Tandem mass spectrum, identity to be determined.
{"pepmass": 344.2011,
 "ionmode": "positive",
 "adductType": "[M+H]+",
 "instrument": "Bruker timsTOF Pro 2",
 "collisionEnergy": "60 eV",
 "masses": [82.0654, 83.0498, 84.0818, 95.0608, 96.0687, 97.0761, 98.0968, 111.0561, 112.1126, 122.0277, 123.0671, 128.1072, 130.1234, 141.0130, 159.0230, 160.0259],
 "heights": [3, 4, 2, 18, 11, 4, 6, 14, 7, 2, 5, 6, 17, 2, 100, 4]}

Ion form [M+H]+; neutral M computed as 344.2011 - 1.0073 = 343.1938.
35 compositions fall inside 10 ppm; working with C16H29N3O3S (+2.5 ppm; RDBE 4).
Proposed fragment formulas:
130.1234 C7H16NO+, loss of C9H14N2O2S
128.1072 C7H14NO+, loss of C9H16N2O2S
112.1126 C7H14N+, loss of C9H16N2O3S
98.0968 C6H12N+, loss of C10H18N2O3S
97.0761 C5H9N2+, loss of C11H21NO3S
96.0687 C5H8N2+, loss of C11H22NO3S
95.0608 C5H7N2+, loss of C11H23NO3S
83.0498 C5H7O+, loss of C11H23N3O2S
82.0654 C5H8N+, loss of C11H22N2O3S
Structural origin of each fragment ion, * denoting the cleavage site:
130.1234 *N(CC)CC1CCOC1
128.1072 *N(CC)CC1CCOC1
97.0761 *c1c(C)nn(*)c1C
96.0687 *c1c(C)nn(*)c1C
Spectrum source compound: CCN(CC1CCOC1)S(=O)(=O)c1c(C)nn(C(C)(C)C)c1C, C16H29N3O3S.
